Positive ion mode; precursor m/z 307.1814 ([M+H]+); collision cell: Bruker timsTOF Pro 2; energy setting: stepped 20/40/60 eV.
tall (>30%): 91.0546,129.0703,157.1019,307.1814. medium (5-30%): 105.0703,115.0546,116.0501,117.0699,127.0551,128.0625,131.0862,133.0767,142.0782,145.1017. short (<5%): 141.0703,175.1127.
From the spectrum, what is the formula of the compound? C20H22N2O
Putative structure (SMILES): N#Cc1ccc(CNCC2(c3ccccc3)CCOCC2)cc1
Compound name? 4-({[(4-phenyloxan-4-yl)methyl]amino}methyl)benzonitrile
